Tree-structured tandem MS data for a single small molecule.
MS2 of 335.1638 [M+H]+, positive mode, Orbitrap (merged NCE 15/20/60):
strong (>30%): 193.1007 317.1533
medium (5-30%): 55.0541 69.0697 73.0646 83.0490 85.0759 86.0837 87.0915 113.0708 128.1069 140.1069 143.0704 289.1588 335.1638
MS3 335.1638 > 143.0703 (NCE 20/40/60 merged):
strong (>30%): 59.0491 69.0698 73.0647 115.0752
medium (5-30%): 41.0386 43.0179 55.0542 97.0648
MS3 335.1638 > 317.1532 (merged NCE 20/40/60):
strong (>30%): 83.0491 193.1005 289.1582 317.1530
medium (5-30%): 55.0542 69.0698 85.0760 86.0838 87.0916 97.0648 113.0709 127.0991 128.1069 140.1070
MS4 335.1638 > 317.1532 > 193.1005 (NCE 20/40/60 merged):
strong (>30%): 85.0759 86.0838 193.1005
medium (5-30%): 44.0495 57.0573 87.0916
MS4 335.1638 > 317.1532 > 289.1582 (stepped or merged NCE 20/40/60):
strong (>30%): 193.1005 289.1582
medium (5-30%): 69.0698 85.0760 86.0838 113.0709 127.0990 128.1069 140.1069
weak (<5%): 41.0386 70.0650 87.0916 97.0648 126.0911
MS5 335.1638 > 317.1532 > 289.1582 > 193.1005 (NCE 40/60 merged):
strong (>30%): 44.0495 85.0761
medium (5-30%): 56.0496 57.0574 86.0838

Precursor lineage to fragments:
C14H27N2O5S+ -(C7H16N2O2S)-> C7H11O3+
C14H27N2O5S+ -(H2O)-> C14H25N2O4S+ -(C7H8O2)-> C7H17N2O2S+
C14H27N2O5S+ -(H2O)-> C14H25N2O4S+ -(CO)-> C13H25N2O3S+ -(C6H8O)-> C7H17N2O2S+
1. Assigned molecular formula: C14H26N2O5S
2. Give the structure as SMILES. CCCS(=O)(=O)N1CCN(C(=O)CC(C)(C)CC(=O)O)CC1
